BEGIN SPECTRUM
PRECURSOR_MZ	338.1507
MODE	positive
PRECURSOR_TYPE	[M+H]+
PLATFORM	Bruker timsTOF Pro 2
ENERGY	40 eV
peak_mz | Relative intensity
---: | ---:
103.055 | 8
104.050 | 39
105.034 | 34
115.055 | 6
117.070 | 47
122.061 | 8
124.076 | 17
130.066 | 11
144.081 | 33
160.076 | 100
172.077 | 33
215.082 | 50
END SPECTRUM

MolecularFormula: C19H19N3O3
Contained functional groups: methoxy, urea, benzene ring
Structure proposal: COc1ccc(NC(=O)NCCc2coc(-c3ccccc3)n2)cc1
Chemical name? 1-(4-methoxyphenyl)-3-[2-(2-phenyl-1,3-oxazol-4-yl)ethyl]urea
